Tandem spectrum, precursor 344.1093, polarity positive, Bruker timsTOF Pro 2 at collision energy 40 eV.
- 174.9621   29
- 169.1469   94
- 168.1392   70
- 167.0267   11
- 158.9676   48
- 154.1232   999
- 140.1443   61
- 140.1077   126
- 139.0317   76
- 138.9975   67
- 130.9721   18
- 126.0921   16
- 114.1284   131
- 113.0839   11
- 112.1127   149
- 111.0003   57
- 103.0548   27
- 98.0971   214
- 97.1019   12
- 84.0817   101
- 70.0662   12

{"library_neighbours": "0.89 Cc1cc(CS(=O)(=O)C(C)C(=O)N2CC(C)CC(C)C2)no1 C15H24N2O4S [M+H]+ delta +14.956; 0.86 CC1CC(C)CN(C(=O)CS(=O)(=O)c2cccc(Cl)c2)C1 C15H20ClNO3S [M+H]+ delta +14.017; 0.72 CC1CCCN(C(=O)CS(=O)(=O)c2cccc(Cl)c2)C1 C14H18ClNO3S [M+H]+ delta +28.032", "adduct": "[M+H]+", "neutral_mass": "343.1009", "formula": "C16H22ClNO3S", "fragments": "169.1469 C10H19NO+, 168.1392 C10H18NO+, 154.1232 C9H16NO+, 140.1077 C8H14NO+, 114.1284 C7H16N+, 112.1127 C7H14N+, 98.0971 C6H12N+, 84.0817 C5H10N+", "smiles": "C1C(C)CC(C)CN1C(=O)C(C)S(=O)(=O)c1ccccc1Cl"}
